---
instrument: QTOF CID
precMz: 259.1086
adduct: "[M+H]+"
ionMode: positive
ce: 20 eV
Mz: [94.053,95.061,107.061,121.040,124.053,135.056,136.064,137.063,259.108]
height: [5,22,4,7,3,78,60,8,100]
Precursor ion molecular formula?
C14H15N2O3+
Product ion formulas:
136.064 C7H8N2O+, 135.056 C7H7N2O+, 121.040 C6H5N2O+, 107.061 C6H7N2+, 95.061 C5H7N2+, 94.053 C5H6N2+
Which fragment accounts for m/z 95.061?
C5H7N2+
Proposed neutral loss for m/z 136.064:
C7H7O2
From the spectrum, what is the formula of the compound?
C14H14N2O3
Rings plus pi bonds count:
9
Functional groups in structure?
amide; methoxy; benzene ring; pyridine
Write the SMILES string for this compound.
COc1ccc(OCC(=O)Nc2cccnc2)cc1
Chemical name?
2-(4-methoxyphenoxy)-N-(pyridin-3-yl)acetamide
